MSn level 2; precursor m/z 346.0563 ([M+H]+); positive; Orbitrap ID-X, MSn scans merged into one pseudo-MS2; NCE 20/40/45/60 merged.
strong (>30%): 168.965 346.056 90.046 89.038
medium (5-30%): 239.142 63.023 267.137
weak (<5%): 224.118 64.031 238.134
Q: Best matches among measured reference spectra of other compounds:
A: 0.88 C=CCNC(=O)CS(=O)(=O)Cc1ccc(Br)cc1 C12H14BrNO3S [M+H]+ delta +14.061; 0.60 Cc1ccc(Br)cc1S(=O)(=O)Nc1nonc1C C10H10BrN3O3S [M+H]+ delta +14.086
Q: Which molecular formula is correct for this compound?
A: C16H16BrN3O
Q: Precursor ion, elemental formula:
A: C16H17BrN3O+
Q: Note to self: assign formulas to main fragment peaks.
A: 168.965 C7H6Br+; 90.046 C7H6+; 89.038 C7H5+
Q: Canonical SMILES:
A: Cc1nc(C)c2c(n1)N(Cc1ccc(Br)cc1)C(=O)CC2
